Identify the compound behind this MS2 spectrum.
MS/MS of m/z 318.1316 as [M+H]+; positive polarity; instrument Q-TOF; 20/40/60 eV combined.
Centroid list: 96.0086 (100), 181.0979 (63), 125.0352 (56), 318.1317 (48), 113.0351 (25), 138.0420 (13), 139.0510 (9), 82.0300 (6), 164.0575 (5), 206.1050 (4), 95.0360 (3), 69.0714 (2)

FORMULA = C13H15N7O3
SMILES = CC(C)CC(NC(=O)c1ccon1)c1nc(-c2nnc[nH]2)no1
